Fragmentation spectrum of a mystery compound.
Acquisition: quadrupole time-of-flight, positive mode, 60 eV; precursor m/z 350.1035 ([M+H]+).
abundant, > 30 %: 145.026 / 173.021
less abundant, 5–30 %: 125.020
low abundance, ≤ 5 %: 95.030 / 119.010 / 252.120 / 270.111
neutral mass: 349.0959
formula: C15H18F3NO3S
groups: amide; benzene ring; piperidine; aryl fluoride
smiles: c1cc(F)c(C(=O)N2CCC(CS(C)(=O)=O)CC2)cc1C(F)F
